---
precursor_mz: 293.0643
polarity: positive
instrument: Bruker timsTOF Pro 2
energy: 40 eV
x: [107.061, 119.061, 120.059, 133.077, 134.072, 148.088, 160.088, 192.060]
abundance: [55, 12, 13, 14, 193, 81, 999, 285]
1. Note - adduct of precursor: [M+H]+
2. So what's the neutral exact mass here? 292.0565
3. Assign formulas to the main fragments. 192.060 C9H10N3S+, 160.088 C9H10N3+, 148.088 C8H10N3+, 134.072 C7H8N3+
4. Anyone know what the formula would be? C11H12N6S2
5. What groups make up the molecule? aniline nitrogen, thioether, imidazole, pyrimidine
6. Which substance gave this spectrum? 5-[({5,7-dimethylimidazo[1,2-a]pyrimidin-2-yl}methyl)sulfanyl]-1,3,4-thiadiazol-2-amine
7. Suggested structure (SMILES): Cc1cc(C)n2cc(CSc3nnc(N)s3)nc2n1
